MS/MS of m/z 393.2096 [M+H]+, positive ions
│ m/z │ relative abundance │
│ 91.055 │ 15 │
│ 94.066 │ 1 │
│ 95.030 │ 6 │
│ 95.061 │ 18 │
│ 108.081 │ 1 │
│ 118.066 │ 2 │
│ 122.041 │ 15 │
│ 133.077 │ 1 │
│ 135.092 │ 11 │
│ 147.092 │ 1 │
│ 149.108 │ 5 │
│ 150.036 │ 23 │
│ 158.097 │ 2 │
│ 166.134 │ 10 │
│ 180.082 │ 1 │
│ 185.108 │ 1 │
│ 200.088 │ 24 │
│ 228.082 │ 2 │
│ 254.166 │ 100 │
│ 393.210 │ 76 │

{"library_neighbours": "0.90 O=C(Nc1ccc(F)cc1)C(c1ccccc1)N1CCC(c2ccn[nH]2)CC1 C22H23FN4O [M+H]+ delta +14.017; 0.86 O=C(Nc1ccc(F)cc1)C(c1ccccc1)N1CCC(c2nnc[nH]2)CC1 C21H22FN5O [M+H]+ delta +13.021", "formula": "C23H25FN4O", "precursor_ion": "C23H26FN4O+", "rdbe": "13", "name": "N-(4-fluorophenyl)-2-{3-[(1-methyl-1H-pyrazol-4-yl)methyl]pyrrolidin-1-yl}-2-phenylacetamide", "smiles": "Cn1cc(CC2CCN(C(C(=O)Nc3ccc(F)cc3)c3ccccc3)C2)cn1", "instrument": "Bruker timsTOF Pro 2", "collision_energy": "stepped 20/40/60 eV", "ccs": "194.2"}
